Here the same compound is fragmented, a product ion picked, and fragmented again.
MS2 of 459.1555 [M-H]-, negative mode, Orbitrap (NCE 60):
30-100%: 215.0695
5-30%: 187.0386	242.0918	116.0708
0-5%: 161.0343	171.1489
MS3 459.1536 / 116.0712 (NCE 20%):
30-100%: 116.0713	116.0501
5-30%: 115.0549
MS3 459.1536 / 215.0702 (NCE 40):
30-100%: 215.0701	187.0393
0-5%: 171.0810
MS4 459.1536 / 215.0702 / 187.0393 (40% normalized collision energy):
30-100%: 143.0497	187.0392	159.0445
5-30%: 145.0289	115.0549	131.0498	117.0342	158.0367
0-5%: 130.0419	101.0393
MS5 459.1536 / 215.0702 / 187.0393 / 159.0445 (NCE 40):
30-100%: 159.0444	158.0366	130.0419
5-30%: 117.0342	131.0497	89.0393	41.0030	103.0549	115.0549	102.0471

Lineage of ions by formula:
C26H23N2O6-, minus C13H12N2O3 gives C13H11O3-, minus C2H4 gives C11H7O3-, minus CO gives C10H7O2-
Candidate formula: C26H24N2O6. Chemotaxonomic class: Carboxylic acids and derivatives. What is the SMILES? O=C(COc1ccc2c3c(c(=O)oc2c1)CCCC3)NC(Cc1c[nH]c2ccccc12)C(=O)O. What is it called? N-{[(6-oxo-7,8,9,10-tetrahydro-6H-benzo[c]chromen-3-yl)oxy]acetyl}-L-tryptophan.
